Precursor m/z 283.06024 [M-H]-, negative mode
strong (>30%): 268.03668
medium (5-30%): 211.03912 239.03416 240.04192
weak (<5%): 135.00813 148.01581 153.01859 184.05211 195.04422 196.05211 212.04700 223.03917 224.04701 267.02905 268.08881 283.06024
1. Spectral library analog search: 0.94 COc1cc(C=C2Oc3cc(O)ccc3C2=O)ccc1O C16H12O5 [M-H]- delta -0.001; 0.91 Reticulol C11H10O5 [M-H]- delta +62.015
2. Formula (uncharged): C16H12O5
3. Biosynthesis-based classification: Shikimates and Phenylpropanoids; Isoflavonoids
4. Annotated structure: COc1cc(-c2coc3cc(O)ccc3c2=O)ccc1O
5. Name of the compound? 3'-Methoxydaidzein
6. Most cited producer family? Fabaceae
7. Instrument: Orbitrap ID-X
8. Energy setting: NCE 45
